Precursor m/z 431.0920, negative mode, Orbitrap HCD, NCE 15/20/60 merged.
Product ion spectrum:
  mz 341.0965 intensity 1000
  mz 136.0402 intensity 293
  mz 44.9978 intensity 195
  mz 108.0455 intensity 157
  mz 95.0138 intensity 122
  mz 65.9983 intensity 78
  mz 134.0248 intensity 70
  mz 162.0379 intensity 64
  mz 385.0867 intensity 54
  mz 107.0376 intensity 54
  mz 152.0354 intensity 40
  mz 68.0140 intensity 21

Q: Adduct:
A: [M+HCOO]-
Q: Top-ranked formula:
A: C19H18N2O5S
Q: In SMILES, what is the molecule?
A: CSc1ccccc1C(=O)NCC1CN(c2ccc3c(c2)OCO3)C(=O)O1
